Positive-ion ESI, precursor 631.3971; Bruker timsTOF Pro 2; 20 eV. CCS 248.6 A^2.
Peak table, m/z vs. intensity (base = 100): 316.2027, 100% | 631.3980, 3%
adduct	[2M+H]+
formula	C18H25N3O2
